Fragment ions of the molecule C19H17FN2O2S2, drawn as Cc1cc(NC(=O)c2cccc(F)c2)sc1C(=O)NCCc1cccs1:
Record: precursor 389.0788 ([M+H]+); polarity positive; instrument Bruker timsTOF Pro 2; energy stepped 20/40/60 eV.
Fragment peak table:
{389.0802, 91},{279.0608, 167},{262.0347, 999},{123.0247, 610},{111.0266, 160},{95.0294, 161}
